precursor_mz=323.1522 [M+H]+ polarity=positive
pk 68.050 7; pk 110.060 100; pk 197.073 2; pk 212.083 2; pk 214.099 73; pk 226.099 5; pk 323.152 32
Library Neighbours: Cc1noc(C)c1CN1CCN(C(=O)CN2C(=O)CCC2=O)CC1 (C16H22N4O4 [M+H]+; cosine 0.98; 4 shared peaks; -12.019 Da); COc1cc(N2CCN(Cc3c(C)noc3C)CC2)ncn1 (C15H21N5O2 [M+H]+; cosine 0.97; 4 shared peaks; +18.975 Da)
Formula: C15H19FN4O3
Fragments: 226.099 C10H13FN3O2+; 214.099 C9H13FN3O2+; 110.060 C6H8NO+; 68.050 C4H6N+
Smiles: Cc1noc(C)c1CN1CC(F)CC1CNC(=O)c1ccon1
Instrument: Bruker timsTOF Pro 2
Collision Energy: 20 eV
Ccs: 169.9
